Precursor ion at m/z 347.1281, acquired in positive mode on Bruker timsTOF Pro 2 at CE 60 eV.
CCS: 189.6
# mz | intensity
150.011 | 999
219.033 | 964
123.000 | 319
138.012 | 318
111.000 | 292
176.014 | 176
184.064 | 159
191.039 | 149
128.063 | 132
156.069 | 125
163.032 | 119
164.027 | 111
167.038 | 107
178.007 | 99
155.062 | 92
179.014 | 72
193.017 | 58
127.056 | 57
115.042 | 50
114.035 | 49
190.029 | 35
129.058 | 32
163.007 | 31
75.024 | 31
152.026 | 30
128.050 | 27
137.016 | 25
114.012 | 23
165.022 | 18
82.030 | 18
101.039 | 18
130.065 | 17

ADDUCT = [M+H]+
NEUTRAL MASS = 346.1197
PRECURSOR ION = C17H20ClN4O2+
FRAGMENTS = 219.033 C11H8ClN2O+; 191.039 C10H8ClN2+; 156.069 C10H8N2+; 111.000 C6H4Cl+; 75.024 C6H3+
FORMULA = C17H19ClN4O2
RDBE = 10
GROUPS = amide, benzene ring, pyrazole, aryl chloride
SMILES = Cc1nn(-c2ccc(Cl)cc2)cc1C(=O)N(C)C1CC(C(N)=O)C1
